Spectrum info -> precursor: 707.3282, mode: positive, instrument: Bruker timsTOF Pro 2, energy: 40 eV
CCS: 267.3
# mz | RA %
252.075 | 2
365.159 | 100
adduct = [2M+Na]+
formula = C18H22N4O3
fragments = 365.159 C18H22N4NaO3+
smiles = O=C(NCC1CCN1C1CCOCC1)c1nnc(-c2ccccc2)o1
